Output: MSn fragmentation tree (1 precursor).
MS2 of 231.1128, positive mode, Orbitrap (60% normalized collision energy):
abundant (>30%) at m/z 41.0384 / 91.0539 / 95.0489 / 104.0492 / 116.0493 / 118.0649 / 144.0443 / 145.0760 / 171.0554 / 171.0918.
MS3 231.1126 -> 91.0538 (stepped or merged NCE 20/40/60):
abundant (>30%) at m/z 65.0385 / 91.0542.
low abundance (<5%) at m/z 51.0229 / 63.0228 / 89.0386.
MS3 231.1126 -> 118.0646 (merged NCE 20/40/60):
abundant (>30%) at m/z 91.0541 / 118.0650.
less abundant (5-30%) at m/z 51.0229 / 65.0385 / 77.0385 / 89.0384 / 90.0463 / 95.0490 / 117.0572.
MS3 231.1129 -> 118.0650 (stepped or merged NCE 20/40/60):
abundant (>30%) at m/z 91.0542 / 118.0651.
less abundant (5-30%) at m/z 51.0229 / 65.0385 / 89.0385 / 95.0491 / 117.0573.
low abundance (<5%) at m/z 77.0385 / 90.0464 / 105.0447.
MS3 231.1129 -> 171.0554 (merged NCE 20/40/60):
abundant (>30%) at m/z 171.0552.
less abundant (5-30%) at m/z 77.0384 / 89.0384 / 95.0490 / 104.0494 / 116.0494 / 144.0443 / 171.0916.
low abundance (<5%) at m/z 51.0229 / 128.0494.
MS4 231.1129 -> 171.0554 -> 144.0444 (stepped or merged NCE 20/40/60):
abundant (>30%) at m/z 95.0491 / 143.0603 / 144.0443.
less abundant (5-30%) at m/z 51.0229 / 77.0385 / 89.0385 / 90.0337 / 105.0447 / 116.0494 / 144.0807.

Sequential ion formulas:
C13H15N2O2+ -(C3H8O)-> C10H7N2O+ -(CHN)-> C9H6NO+
- In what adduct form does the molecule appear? [M+H]+
- Formula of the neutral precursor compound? C13H14N2O2
- Inferred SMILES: CC(C)c1nn(-c2ccccc2)cc1C(=O)O
